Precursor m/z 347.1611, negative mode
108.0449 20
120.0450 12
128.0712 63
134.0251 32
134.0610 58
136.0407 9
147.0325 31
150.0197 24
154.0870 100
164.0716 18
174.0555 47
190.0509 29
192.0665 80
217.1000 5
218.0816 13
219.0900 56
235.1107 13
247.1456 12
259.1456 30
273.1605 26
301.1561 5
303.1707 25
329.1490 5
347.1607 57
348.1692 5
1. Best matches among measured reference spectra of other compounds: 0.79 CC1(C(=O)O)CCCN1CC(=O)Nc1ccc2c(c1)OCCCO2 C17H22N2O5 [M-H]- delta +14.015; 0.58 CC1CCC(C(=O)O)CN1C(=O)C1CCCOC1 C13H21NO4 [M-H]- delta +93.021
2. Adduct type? [M-H]-
3. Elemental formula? C18H24N2O5
4. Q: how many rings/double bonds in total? 8
5. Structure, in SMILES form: CC(C(=O)Nc1ccc2c(c1)OCCCO2)N1CCC(C(=O)O)CC1
6. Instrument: Bruker timsTOF Pro 2
7. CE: 40 eV
8. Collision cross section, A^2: 199.9
